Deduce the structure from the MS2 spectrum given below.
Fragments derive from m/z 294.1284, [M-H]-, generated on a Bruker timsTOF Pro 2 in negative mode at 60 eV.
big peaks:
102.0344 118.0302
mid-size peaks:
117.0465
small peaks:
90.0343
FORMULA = C14H21N3O2S
SMILES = CC(C)CC(C)(CN)NS(=O)(=O)c1ccc(C#N)cc1
NAME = N-(1-amino-2,4-dimethylpentan-2-yl)-4-cyanobenzene-1-sulfonamide
